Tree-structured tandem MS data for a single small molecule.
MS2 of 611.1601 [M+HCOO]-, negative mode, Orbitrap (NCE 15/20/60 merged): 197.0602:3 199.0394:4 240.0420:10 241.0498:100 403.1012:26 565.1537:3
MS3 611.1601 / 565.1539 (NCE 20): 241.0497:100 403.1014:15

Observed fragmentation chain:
C27H31O16-, minus CH2O2 gives C26H29O14-
Formula: C26H30O14
Smiles: OCC1OC(Oc2cc(O)cc(-c3cc4ccc(OC5OC(CO)C(O)C(O)C5O)cc4o3)c2)C(O)C(O)C1O
Name: Mulberroside F
Main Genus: Morus
